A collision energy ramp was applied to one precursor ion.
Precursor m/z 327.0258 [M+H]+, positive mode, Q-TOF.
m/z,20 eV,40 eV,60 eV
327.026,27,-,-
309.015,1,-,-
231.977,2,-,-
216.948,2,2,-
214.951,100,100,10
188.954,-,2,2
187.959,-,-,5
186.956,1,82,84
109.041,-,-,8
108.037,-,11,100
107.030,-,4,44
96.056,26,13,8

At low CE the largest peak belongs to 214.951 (C8H5BrFO+); by high CE, 108.037 (C7H5F+) is largest.
Main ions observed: 214.951 C8H5BrFO+, 186.956 C7H5BrF+, 108.037 C7H5F+, 107.030 C7H4F+, 96.056 C4H6N3+
Proposed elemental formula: C12H12BrFN4O
Which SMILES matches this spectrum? Cc1c(Br)cc(F)cc1C(=O)NC(C)c1nc[nH]n1
